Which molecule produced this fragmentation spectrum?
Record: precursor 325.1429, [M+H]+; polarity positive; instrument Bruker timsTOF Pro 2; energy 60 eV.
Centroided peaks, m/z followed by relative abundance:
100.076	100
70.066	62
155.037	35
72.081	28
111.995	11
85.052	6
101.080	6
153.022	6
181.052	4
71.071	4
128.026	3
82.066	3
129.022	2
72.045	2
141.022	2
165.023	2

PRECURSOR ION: C15H22ClN4O2+
DIAGNOSTIC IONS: 100.076 = methylene-morpholinium
FORMULA: C15H21ClN4O2
RDBE: 7
GROUPS: amide, tertiary amine, aniline nitrogen, pyridine, piperazine, morpholine, aryl chloride
SMILES: CN1CCOC(C(=O)N2CCN(c3cc(Cl)ccn3)CC2)C1
